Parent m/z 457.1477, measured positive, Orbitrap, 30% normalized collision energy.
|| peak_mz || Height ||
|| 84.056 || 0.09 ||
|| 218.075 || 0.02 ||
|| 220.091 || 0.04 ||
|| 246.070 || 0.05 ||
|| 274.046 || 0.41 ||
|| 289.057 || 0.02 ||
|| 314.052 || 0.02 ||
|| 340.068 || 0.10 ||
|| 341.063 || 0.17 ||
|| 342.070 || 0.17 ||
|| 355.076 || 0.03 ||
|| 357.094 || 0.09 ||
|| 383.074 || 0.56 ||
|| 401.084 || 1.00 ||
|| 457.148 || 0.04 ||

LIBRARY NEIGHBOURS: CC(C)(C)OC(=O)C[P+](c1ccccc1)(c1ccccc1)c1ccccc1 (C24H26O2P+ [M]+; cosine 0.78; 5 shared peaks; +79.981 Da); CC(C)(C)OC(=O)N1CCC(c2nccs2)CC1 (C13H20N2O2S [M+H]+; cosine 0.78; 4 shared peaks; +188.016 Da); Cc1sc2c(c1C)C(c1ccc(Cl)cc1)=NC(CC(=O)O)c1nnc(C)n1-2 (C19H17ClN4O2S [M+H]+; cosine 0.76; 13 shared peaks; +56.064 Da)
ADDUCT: [M+H]+
FORMULA: C23H25ClN4O2S
FRAGMENTS: 401.084 C19H18ClN4O2S+, 383.074 C19H16ClN4OS+, 340.068 C18H15ClN3S+, 274.046 C15H13ClNS+, 84.056 C3H6N3+
RDBE: 13
SMILES: Cc1sc2c(c1C)C(c1ccc(Cl)cc1)=NC(CC(=O)OC(C)(C)C)c1nnc(C)n1-2
NAME: (-)-JQ1
